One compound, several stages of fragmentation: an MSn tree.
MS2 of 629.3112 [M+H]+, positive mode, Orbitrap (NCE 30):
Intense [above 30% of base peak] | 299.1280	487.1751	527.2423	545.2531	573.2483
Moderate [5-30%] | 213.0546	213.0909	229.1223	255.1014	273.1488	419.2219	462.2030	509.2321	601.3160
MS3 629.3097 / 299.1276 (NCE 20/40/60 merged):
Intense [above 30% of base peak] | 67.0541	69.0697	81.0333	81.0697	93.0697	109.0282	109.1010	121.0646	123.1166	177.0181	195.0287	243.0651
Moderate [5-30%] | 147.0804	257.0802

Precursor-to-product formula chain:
C38H45O8+, minus C20H26O4 gives C18H19O4+
Candidate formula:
C38H44O8
Structure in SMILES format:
C=C(C)C1CCC2(C)CC1c1c(O)c3c(c(CC=C(C)C)c1O2)OC12C(=CC4CC1C(C)(C)OC2(CC=C(C)C(=O)O)C4=O)C3=O
Annotated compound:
Gambogellic Acid
